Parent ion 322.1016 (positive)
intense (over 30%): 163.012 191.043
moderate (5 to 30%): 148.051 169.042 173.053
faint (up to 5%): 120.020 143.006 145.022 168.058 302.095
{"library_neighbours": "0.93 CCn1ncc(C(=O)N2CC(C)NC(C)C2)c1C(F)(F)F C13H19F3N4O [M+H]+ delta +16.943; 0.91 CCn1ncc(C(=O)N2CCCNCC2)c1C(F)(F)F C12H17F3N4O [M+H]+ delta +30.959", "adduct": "[M+H]+", "candidate_formulas": "C12H14F3N3O4 (+2.1 ppm), C17H17ClFNO2 (+3.5 ppm), C13H15F4N3S (+6.4 ppm); 62 CHNOPSFCl formulas within 10 ppm", "formula": "C12H14F3N3O4", "precursor_ion": "C12H15F3N3O4+", "fragments": "302.095 C12H14F2N3O4+; 191.043 C7H6F3N2O+; 163.012 C5H2F3N2O+", "smiles": "CCn1ncc(C(=O)N2CCOC(C(=O)O)C2)c1C(F)(F)F", "instrument": "Bruker timsTOF Pro 2", "collision_energy": "40 eV", "ccs": "163.9"}
